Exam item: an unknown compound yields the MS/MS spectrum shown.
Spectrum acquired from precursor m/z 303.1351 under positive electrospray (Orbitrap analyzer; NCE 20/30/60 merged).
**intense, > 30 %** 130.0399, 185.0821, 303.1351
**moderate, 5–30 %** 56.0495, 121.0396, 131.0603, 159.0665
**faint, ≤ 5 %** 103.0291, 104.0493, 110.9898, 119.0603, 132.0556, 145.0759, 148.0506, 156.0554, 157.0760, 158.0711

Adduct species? [M+H]+. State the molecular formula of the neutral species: C17H14N6. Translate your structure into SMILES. c1ccc2c(c1)ncn2C1CN(c2ncnc3cnccc23)C1.
